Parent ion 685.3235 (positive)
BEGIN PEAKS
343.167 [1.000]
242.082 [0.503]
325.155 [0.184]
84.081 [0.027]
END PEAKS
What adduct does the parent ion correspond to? [2M+H]+. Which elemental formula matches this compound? C19H22N2O4. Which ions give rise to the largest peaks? 343.167 C19H23N2O4+; 325.155 C19H21N2O3+; 242.082 C14H12NO3+. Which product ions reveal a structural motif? 84.081 = tetrahydropyridinium (piperidine type). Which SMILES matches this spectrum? c1(CC)ccc(C(=O)Nc2cccc(C(=O)N3CCCC(O)C3)c2)o1. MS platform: Bruker timsTOF Pro 2. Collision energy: 40 eV. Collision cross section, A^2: 255.9.
